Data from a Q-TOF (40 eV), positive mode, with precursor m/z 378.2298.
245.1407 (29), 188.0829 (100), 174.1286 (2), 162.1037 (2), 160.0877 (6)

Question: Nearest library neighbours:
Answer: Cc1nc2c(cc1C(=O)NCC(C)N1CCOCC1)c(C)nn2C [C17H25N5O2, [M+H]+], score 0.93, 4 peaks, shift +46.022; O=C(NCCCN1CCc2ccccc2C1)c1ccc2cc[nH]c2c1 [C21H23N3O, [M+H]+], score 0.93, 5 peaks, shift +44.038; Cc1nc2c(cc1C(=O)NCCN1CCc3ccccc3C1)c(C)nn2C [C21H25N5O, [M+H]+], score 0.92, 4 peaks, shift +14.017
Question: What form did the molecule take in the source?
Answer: [M+H]+
Question: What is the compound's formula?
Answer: C22H27N5O
Question: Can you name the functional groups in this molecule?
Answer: amide; tertiary amine; benzene ring; pyridine; pyrazole
Question: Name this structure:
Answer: 1,3,6-trimethyl-N-[2-(1,2,3,4-tetrahydroisoquinolin-2-yl)propyl]-1H-pyrazolo[3,4-b]pyridine-5-carboxamide
Question: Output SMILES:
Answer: Cc1nc2c(cc1C(=O)NCC(C)N1CCc3ccccc3C1)c(C)nn2C
